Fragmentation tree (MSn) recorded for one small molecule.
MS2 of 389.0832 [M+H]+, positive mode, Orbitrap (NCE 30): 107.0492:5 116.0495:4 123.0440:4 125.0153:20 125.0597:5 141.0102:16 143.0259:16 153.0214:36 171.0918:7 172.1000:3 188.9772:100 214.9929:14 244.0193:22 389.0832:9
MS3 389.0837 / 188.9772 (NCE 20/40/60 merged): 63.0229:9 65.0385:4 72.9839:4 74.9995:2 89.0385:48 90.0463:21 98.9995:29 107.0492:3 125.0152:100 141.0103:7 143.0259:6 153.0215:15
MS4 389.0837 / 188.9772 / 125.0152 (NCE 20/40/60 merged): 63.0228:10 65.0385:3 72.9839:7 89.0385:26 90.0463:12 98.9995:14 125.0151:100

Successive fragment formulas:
C18H18ClN4O2S+, minus C11H12N4 gives C7H6ClO2S+, minus O2S gives C7H6Cl+
formula	C18H17ClN4O2S
smiles	Cc1ccc(Cl)cc1S(=O)(=O)N1CC(n2cc(-c3ccccc3)nn2)C1
